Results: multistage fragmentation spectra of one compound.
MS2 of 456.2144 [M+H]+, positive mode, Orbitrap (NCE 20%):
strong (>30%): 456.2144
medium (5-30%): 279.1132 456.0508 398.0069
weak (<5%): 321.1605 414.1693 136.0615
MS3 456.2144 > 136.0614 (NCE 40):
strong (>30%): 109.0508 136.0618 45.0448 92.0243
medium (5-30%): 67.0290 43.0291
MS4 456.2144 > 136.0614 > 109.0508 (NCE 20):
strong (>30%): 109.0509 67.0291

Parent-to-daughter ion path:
C25H26N7O2+ -(C20H20N2O2)-> C5H6N5+ -(CHN)-> C4H5N4+
{"formula": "C25H25N7O2", "smiles": "CC(Nc1ncnc(N)c1C#N)c1cc2cccc(-c3ccc(=O)n(C)c3)c2c(=O)n1C(C)C"}
